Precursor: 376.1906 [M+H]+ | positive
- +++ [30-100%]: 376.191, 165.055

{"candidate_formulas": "C24H25NO3 (-0.3 ppm), C17H31ClN3O2P (-2.4 ppm), C19H25F4NO2 (+3.1 ppm), C19H34ClNS2 (+3.2 ppm); 29 CHNOPSFCl formulas within 5 ppm", "formula": "C24H25NO3", "groups": "amide; methoxy; benzene ring", "smiles": "COc1cccc(OC)c1C(=O)NCCC(c1ccccc1)c1ccccc1", "instrument": "Orbitrap ID-X", "collision_energy": "NCE 20%"}
